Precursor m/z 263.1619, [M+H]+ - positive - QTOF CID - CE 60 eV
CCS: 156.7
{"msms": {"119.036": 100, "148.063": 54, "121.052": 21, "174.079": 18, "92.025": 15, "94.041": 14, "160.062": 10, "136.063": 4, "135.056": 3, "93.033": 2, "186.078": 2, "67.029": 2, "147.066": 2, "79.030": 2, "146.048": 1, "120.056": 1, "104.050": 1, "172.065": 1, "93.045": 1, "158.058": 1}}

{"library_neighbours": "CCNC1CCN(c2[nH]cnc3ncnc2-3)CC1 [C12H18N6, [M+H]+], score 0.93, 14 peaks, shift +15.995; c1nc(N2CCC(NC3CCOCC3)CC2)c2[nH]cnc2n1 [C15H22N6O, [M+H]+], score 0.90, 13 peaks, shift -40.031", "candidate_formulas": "C12H18N6O (+1.6 ppm), C9H19FN6O2 (-2.8 ppm), C14H24F2S (-7.8 ppm), C14H27ClS (+9.2 ppm); 12 CHNOPSFCl formulas within 10 ppm", "formula": "C12H18N6O", "diagnostic_ions": "136.063 = protonated adenine", "groups": "alcohol; secondary amine; piperidine; imidazole; pyrimidine", "smiles": "OCCNC1CCN(c2ncnc3nc[nH]c23)CC1"}
